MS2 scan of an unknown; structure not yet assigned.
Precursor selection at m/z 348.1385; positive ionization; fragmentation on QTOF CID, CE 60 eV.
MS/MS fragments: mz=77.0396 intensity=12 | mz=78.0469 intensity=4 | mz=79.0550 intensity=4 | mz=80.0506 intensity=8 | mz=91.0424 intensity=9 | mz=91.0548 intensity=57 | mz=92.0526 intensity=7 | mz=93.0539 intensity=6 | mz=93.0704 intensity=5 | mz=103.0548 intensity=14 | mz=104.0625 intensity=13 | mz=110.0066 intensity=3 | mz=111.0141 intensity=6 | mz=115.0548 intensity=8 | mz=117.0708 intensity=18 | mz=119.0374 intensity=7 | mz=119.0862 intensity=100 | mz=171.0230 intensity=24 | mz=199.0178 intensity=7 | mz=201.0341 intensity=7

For [M+H]+ the neutral molecule weighs 348.1385 - 1.0073 = 347.1312.
Mass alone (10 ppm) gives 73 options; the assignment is C17H21N3O3S, error +2.5 ppm, RDBE 9.
Interpreting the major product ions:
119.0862 C9H11+, loss of C8H11N3O3S
117.0708 C9H9+, loss of C8H13N3O3S
104.0625 C8H8+, loss of C9H14N3O3S
103.0548 C8H7+, loss of C9H15N3O3S
91.0548 C7H7+, loss of C10H15N3O3S; benzyl/tropylium
Everything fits N-[(2,3-dimethylphenyl)methyl]-N,2-dimethyl-5-sulfamoylpyridine-3-carboxamide, C17H21N3O3S, SMILES Cc1cccc(CN(C)C(=O)c2cc(S(N)(=O)=O)cnc2C)c1C.
